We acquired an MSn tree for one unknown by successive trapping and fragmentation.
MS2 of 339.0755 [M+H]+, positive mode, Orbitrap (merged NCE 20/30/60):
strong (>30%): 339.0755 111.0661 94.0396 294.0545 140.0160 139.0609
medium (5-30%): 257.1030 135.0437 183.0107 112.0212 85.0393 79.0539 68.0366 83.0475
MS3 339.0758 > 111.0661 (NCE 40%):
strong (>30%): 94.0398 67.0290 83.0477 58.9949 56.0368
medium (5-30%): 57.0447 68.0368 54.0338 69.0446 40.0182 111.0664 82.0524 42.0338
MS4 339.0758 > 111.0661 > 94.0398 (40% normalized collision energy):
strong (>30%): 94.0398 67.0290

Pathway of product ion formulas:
C13H15N4O5S+ -(C9H8O5S)-> C4H7N4+ -(H3N)-> C4H4N3+
Question: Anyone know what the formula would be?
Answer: C13H14N4O5S
Question: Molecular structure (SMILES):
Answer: Cc1cc(S(=O)(=O)Nc2cnn(CC(N)=O)c2)ccc1C(=O)O
